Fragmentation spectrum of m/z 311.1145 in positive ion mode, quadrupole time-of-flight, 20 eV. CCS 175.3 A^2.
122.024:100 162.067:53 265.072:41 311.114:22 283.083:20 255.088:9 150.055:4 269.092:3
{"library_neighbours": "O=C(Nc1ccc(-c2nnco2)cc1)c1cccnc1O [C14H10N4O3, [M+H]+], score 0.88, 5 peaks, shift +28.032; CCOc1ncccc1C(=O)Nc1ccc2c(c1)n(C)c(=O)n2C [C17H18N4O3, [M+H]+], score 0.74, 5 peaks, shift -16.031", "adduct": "[M+H]+", "neutral_mass": "310.1066", "candidate_formulas": "C9H19F4N2O3P (+0.9 ppm), C16H14N4O3 (+2.0 ppm), C12H22O7S (-4.5 ppm); 46 CHNOPSFCl formulas within 10 ppm", "formula": "C16H14N4O3", "precursor_ion": "C16H15N4O3+", "smiles": "CCOc1ncccc1C(=O)Nc1ccc(-c2nnco2)cc1"}
